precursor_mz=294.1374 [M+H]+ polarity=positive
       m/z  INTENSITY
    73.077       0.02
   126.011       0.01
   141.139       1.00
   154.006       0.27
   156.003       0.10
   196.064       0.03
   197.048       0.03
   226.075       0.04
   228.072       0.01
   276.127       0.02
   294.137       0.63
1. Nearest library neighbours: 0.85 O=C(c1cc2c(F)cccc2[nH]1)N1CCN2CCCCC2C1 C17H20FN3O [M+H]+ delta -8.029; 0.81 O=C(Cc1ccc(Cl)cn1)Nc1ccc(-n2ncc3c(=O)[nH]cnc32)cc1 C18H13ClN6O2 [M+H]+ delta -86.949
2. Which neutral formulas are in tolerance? C15H20ClN3O (+2.2 ppm), C13H24FNOS2 (+6.1 ppm), C18H16FN3 (-9.2 ppm); 24 CHNOPSFCl formulas within 10 ppm
3. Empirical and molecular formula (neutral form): C15H20ClN3O
4. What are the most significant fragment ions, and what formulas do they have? 226.075 C10H13ClN3O+, 196.064 C9H11ClN3+, 154.006 C7H5ClNO+, 141.139 C8H17N2+
5. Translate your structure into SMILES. O=C(Cc1ccc(Cl)cn1)N1CCNCCC12CCC2
6. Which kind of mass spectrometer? Bruker timsTOF Pro 2
7. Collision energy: 20 eV
8. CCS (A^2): 165.1
